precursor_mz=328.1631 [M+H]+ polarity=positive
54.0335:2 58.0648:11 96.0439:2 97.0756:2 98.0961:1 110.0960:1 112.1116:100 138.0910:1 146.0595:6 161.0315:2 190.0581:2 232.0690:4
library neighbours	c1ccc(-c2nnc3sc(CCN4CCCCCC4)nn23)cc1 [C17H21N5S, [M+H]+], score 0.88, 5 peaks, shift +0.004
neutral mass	327.1558
formula	C16H20F3N3O
fragments	146.0595 C9H8NO+; 112.1116 C7H14N+; 58.0648 C3H8N+
rdbe	7
smiles	c1(C(F)(F)F)cccc(C=NNC(=O)CN2CCCCCC2)c1
instrument	Orbitrap ID-X
collision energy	NCE 45
